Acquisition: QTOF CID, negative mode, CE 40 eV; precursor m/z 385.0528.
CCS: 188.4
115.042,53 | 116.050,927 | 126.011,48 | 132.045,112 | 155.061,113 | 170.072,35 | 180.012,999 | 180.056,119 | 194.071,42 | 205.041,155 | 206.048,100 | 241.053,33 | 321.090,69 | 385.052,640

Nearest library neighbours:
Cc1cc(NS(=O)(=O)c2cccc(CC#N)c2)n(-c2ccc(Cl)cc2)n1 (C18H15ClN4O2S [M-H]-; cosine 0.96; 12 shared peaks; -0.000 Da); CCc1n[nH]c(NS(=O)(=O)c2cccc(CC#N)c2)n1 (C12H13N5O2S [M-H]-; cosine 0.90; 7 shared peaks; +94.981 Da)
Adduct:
[M-H]-
Best-fit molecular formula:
C18H15ClN4O2S
Enter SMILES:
Cc1cc(NS(=O)(=O)c2cccc(CC#N)c2)n(-c2cccc(Cl)c2)n1
Compound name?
N-[1-(3-chlorophenyl)-3-methyl-1H-pyrazol-5-yl]-3-(cyanomethyl)benzene-1-sulfonamide
